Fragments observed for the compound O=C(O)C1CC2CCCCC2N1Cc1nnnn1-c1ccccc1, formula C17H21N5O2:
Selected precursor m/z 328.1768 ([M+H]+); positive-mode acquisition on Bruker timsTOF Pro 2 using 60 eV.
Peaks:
-----
(109.102,100)
(136.113,85)
(88.040,61)
(182.118,57)
(79.055,45)
(91.055,41)
(154.124,40)
(81.071,39)
(95.086,37)
(107.086,26)
(108.082,20)
(119.086,19)
-----
Ion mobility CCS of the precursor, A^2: 175.2
